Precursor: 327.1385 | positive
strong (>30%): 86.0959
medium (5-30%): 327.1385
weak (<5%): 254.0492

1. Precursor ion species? [M+H]+
2. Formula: C16H18N6S
3. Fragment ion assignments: 254.0492 C12H8N5S+; 86.0959 C5H12N+
4. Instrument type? Orbitrap ID-X
5. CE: 20% (normalized)
